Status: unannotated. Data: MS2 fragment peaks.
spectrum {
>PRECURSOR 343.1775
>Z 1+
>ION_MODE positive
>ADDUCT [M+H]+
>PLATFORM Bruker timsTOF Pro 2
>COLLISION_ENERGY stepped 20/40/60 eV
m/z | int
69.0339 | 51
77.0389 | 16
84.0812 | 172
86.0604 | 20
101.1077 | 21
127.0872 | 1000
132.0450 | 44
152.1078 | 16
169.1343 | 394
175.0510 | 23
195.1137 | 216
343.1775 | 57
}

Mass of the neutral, [M+H]+ basis: 343.1775 - 1.0073 = 342.1702 Da
Candidates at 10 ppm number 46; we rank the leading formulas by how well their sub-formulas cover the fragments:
C18H22N4O3 +3.0 ppm, 100%
C13H23ClN8O +5.5 ppm, 100%
C12H23N8O2P +6.0 ppm, 100%
C11H19FN10O2 +7.5 ppm, 100%
C15H23FN4O4 -0.3 ppm, 99%
Tied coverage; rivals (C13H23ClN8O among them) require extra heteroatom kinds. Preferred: C18H22N4O3, +3.0 ppm, RDBE 10.
Subformula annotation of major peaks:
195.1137 C10H15N2O2+, loss of C8H8N2O
169.1343 C9H17N2O+, loss of C9H6N2O2
132.0450 C8H6NO+, loss of C10H17N3O2
127.0872 C6H11N2O+, loss of C12H12N2O2
84.0812 C5H10N+, loss of C13H13N3O3; tetrahydropyridinium (piperidine type)
69.0339 C4H5O+, loss of C14H18N4O2
Bond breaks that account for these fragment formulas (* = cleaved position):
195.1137 *C(=O)N1CCC(NC(=O)C2CC2)CC1
169.1343 *N1CCC(NC(=O)C2CC2)CC1
132.0450 *Cc1noc2ccccc12
84.0812 *C1CCN(*)CC1
The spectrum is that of N-[(1,2-benzoxazol-3-yl)methyl]-4-cyclopropaneamidopiperidine-1-carboxamide, C18H22N4O3, SMILES O=C(NC1CCN(C(=O)NCc2noc3ccccc23)CC1)C1CC1.
